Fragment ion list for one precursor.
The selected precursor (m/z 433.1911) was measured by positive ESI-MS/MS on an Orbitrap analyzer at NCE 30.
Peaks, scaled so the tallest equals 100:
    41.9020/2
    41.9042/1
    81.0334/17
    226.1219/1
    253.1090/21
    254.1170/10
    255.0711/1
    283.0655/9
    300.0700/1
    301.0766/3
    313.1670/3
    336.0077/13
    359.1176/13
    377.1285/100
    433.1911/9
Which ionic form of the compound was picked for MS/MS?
[M+H]+
Determine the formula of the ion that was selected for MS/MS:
C21H29N4O4S+
Formula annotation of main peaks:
377.1285 C17H21N4O4S+; 359.1176 C17H19N4O3S+; 283.0655 C14H11N4OS+; 253.1090 C14H13N4O+
Loss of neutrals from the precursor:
C4H8 (butene) to 377.1285
Identify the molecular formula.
C21H28N4O4S
Substructure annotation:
methoxy, aniline nitrogen, benzene ring, pyridine, pyrazole
What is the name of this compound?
RIP2 kinase inhibitor 2
Molecular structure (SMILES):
COCCOc1cc2nccc(Nc3n[nH]c(C)c3C)c2cc1S(=O)(=O)C(C)(C)C
